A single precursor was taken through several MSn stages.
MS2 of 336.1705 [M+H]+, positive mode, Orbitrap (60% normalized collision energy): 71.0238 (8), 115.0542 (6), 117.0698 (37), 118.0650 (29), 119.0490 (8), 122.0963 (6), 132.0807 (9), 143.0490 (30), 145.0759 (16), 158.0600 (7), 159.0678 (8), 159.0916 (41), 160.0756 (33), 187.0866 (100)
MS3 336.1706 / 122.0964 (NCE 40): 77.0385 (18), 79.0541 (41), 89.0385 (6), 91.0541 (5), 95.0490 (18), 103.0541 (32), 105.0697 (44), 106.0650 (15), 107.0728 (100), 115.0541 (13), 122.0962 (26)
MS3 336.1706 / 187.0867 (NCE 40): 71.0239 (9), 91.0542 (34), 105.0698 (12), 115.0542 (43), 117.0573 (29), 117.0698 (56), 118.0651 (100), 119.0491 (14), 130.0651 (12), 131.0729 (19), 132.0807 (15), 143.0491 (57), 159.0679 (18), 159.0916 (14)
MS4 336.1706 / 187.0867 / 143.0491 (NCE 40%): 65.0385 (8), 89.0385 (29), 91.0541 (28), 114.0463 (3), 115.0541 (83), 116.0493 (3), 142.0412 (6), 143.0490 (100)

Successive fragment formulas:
C20H22N3O2+, minus C12H10N2O2 gives C8H12N+
C20H22N3O2+, minus C9H11NO gives C11H11N2O+, minus CH4N2 gives C10H7O+
Q: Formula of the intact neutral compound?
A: C20H21N3O2
Q: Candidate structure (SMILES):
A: Cc1ccc(-c2cc(=O)n(CC(=O)Nc3ccc(C)c(C)c3)[nH]2)cc1
Q: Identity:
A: N-(3,4-DIMETHYLPHENYL)-2-[3-(4-METHYLPHENYL)-5-OXO-2,5-DIHYDRO-1H-PYRAZOL-1-YL]ACETAMIDE
